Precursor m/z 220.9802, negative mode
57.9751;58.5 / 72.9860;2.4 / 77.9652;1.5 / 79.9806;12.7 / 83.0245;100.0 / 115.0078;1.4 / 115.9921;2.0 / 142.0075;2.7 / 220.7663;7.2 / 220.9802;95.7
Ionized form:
[M-H]-
Top-ranked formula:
C4H6N4O3S2
Note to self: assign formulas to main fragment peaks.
79.9806 H2NO2S-
Anyone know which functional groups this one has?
amide; sulfonamide
Putative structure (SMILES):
CC(=O)Nc1nnc(S(N)(=O)=O)s1
Can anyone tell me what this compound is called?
acetazolamide
Instrument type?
Orbitrap ID-X
CE:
20% (normalized)
